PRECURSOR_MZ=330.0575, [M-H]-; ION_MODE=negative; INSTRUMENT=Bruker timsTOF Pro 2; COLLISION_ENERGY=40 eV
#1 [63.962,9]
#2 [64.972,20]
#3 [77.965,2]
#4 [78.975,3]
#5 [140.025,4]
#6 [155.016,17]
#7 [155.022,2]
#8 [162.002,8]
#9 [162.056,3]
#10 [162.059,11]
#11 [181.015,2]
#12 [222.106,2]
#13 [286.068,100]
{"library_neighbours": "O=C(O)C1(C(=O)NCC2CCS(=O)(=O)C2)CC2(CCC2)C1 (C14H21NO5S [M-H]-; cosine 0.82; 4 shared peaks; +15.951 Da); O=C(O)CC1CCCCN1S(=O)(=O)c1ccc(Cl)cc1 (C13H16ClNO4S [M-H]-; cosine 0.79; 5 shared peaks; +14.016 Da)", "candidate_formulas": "C14H18ClNO4S (+0.8 ppm), C12H17N3O4S2 (-3.8 ppm), C9H18NO10P (-6.2 ppm), C18H9F4NO (+8.3 ppm); 78 CHNOPSFCl formulas within 10 ppm", "formula": "C14H18ClNO4S", "precursor_ion": "C14H17ClNO4S-", "fragments": "286.068 C13H17ClNO2S-; 162.059 C6H12NO2S-; 162.002 C8H4NOS-; 155.016 C7H7O2S-; 63.962 O2S-", "name": "2-[1-(2-chloro-5-methylbenzenesulfonyl)piperidin-2-yl]acetic acid", "smiles": "Cc1ccc(Cl)c(S(=O)(=O)N2CCCCC2CC(=O)O)c1"}
